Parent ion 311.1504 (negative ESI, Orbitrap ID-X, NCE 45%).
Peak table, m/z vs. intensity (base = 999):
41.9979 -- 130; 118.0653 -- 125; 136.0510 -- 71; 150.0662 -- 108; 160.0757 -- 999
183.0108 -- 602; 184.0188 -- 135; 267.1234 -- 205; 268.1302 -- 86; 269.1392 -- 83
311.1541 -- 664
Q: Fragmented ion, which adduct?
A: [M-H]-
Q: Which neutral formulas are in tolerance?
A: C14H24ClF3N2 (-1.1 ppm), C17H28OS2 (-1.5 ppm), C17H20N4O2 (-3.0 ppm), C9H22ClFN8O (-4.0 ppm); 16 CHNOPSFCl formulas within 5 ppm
Q: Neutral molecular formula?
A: C17H20N4O2
Q: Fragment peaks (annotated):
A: 267.1234 C15H15N4O-, 160.0757 C10H10NO-, 41.9979 CNO-
Q: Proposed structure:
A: O=C(C)N1CCc2cc(C(=O)Nc3c(C)c(C)nn3C)ccc21
